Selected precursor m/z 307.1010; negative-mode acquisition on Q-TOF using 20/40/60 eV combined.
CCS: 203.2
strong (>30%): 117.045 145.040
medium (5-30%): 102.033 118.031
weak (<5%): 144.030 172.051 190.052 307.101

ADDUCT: [M-H]-
NEUTRAL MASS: 308.1073
PRECURSOR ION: C17H12FN4O-
FRAGMENTS: 145.040 C8H5N2O-, 117.045 C7H5N2-, 102.033 C7H4N-
FORMULA: C17H13FN4O
RDBE: 13
GROUPS: aniline nitrogen; nitrile; benzene ring; aryl fluoride
SMILES: Cc1ccc(-c2noc(CNc3ccc(C#N)cc3)n2)cc1F
